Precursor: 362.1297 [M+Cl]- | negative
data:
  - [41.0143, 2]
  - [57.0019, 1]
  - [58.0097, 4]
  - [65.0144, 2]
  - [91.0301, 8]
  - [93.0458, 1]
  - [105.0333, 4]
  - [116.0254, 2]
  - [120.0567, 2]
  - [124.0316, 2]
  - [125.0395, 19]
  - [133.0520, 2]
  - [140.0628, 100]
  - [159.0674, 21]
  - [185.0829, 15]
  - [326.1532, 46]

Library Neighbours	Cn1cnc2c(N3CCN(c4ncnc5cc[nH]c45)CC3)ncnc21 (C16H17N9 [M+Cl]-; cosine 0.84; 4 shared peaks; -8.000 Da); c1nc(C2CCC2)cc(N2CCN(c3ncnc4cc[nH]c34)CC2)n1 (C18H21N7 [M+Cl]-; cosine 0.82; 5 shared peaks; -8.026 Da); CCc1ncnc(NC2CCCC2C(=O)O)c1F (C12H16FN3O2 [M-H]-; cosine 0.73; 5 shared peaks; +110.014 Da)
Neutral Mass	327.1608
Formula	C16H18FN7
Fragments	326.1532 C16H17FN7-; 185.0829 C10H9N4-; 159.0674 C8H7N4-; 140.0628 C6H7FN3-; 91.0301 C5H3N2-
Neutral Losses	ClH (hydrogen chloride) to 326.1532
Smiles	CCc1ncnc(N2CCN(c3ncnc4cc[nH]c34)CC2)c1F
Instrument	Orbitrap ID-X, MSn scans merged into one pseudo-MS2
Collision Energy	stepped or merged NCE 15/20/40/60
